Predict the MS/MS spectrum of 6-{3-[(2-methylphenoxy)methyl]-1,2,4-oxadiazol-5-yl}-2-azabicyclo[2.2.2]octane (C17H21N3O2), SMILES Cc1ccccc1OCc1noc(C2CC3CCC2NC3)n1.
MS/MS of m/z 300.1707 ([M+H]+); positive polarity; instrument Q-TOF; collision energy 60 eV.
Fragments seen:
148.064 84 C8H8N2O+
146.060 111 C9H8NO+
134.060 44 C8H8NO+
122.061 45
118.065 68
117.057 68
116.050 48
110.097 110 C7H12N+
108.081 50 C7H10N+
96.081 45 C6H10N+
94.065 473 C6H8N+
93.070 71 C7H9+
93.058 171 C6H7N+
92.050 49
91.055 999 C7H7+
82.066 226 C5H8N+
80.050 79 C5H6N+
79.055 64 C6H7+
77.039 187 C6H5+
65.039 51 C5H5+
CCS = 166.0
